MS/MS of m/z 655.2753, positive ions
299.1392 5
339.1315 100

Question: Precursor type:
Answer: [2M+Na]+
Question: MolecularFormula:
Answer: C17H20N2O4
Question: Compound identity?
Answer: 1-(1-benzofuran-2-carbonyl)-2-(methoxymethyl)-N-methylpyrrolidine-2-carboxamide
Question: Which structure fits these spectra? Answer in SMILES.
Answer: CNC(=O)C1(COC)CCCN1C(=O)c1cc2ccccc2o1
Question: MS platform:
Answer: Bruker timsTOF Pro 2
Question: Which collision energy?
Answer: 60 eV
Question: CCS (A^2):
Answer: 250.1
